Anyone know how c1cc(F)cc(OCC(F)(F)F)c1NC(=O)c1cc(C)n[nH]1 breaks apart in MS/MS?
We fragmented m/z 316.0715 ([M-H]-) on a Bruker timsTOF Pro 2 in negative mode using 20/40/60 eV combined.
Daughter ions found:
picco 68.9964: 38 (CF3-); picco 99.0069: 61 (C2H2F3O-); picco 100.0196: 53; picco 120.0258: 132 (C7H3FN-); picco 125.0284: 360 (C6H4FNO-); picco 127.0321: 122; picco 128.0147: 81; picco 148.0209: 221 (C8H3FNO-);
picco 152.0153: 86 (C7H3FNO2-); picco 168.0268: 52 (C8H4F2NO-); picco 173.0406: 62; picco 189.0473: 91 (C10H6FN2O-); picco 213.0340: 53; picco 216.0581: 999 (C11H7FN3O-); picco 232.0530: 134 (C11H7FN3O2-); picco 233.0605: 109;
picco 241.0292: 50; picco 256.0526: 506 (C13H7FN3O2-); picco 296.0654: 83 (C13H9F3N3O2-); picco 316.0723: 175 (C13H10F4N3O2-)
Collision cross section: 163.8
